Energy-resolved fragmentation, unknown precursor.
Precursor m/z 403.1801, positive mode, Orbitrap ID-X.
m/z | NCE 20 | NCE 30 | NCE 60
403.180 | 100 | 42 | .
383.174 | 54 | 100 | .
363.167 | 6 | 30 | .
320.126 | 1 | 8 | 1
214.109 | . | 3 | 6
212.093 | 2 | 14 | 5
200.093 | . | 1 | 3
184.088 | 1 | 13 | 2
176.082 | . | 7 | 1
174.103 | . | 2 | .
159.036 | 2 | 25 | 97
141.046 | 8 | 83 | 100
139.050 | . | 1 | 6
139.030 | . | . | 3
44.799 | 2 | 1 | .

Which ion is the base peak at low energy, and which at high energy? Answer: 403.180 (C18H21F2N8O+) and 141.046 (C6H6FN2O+), respectively.
Q: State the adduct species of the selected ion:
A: [M+H]+
Q: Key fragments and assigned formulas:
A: 383.174 C18H20FN8O+; 363.167 C18H19N8O+; 212.093 C11H10N5+; 184.088 C8H11FN3O+; 159.036 C6H5F2N2O+; 141.046 C6H6FN2O+
Q: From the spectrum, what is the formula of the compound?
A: C18H20F2N8O
Q: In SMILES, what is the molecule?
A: Cn1cc(C(=O)N2CC3CN(c4ncnc5c4ncn5C)CC3C2)c(C(F)F)n1
